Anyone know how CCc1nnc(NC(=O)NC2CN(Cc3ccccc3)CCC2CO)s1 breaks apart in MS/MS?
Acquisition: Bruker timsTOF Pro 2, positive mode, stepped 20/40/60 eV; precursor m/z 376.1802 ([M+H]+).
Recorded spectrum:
-----
    376.181:7 <C18H26N5O2S+>
    247.145:100 <C14H19N2O2+>
    221.166:10 <C13H21N2O+>
    204.139:10 <C13H18NO+>
    156.023:7 <C5H6N3OS+>
    130.044:3 <C4H8N3S+>
    91.055:74 <C7H7+>
-----
CCS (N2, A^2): 196.8
